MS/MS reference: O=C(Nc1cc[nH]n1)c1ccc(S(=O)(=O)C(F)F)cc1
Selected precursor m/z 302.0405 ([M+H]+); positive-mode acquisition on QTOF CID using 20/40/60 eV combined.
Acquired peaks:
169.064	1000
302.041	987 C11H10F2N3O3S+
187.074	773 C10H9N3O+
104.026	453
284.030	365 C11H8F2N3O2S+
76.031	139
142.053	77
115.042	51
110.035	46 C4H4N3O+
218.992	44 C8H5F2O3S+
158.072	32
159.079	31 C9H9N3+
Collision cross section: 171.3
